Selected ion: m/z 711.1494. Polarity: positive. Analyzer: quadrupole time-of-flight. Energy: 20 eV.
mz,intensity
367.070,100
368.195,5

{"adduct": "[2M+Na]+", "formula": "C15H15F3N2O2S"}
